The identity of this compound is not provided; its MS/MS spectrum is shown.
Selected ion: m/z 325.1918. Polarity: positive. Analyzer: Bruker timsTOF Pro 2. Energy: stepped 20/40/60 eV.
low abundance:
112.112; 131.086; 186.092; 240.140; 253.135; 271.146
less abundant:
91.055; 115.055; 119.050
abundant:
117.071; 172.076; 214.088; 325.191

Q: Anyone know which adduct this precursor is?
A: [M+H]+
Q: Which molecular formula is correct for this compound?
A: C20H24N2O2
Q: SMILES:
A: Cc1ccc(-c2cnc(CCC(=O)N(CC3CC3)C3CC3)o2)cc1
